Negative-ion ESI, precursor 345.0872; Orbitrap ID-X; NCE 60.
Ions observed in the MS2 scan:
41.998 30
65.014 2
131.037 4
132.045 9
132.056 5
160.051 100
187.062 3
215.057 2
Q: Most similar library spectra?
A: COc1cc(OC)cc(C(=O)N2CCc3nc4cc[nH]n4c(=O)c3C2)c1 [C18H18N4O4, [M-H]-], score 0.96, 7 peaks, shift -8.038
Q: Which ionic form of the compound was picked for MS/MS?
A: [M-H]-
Q: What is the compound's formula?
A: C15H15ClN6O2
Q: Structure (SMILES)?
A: CCn1cc(Cl)c(C(=O)N2CCc3nc4cc[nH]n4c(=O)c3C2)n1
